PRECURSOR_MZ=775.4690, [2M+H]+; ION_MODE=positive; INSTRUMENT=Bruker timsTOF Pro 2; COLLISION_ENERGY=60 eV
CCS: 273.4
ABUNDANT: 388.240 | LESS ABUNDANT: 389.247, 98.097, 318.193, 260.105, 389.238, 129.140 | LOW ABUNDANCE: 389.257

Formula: C25H29N3O
Smiles: c1cccc2nc(C)c(CC(=O)N(C)C3CCN(C)CC3)c(-c3ccccc3)c12
Name: N-methyl-2-(2-methyl-4-phenylquinolin-3-yl)-N-(1-methylpiperidin-4-yl)acetamide
